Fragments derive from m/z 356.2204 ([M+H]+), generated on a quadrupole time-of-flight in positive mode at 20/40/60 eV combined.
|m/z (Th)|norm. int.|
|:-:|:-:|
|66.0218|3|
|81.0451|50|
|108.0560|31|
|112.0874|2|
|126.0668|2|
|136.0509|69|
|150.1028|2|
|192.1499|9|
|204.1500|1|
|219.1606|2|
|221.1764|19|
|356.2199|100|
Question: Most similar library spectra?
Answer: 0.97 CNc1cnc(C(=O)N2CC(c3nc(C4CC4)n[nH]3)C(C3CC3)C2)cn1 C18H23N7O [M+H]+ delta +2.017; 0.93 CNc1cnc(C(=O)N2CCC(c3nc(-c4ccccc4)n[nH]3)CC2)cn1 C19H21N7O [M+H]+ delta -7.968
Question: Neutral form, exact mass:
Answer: 355.2121
Question: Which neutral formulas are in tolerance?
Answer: C16H30N5O2P (-1.7 ppm), C18H25N7O (+3.0 ppm), C14H30FN3O6 (+3.5 ppm), C12H30ClN7O3 (+9.2 ppm); 33 CHNOPSFCl formulas within 10 ppm
Question: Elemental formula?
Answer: C18H25N7O
Question: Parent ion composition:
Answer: C18H26N7O+
Question: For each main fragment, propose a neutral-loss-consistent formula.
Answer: 136.0509 C6H6N3O+; 108.0560 C5H6N3+; 81.0451 C4H5N2+
Question: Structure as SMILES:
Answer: CNc1cnc(C(=O)N2CC(c3nc(C(C)C)n[nH]3)C(C3CC3)C2)cn1
